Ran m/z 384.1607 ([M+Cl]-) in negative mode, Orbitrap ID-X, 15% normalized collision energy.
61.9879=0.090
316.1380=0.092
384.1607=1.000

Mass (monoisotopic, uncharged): 349.1903. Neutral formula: C20H23N5O. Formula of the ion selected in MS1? C20H23ClN5O-.
